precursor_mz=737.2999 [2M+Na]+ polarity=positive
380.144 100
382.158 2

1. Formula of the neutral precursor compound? C18H22F3NO3
2. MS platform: Bruker timsTOF Pro 2
3. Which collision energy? 60 eV
4. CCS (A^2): 265.4
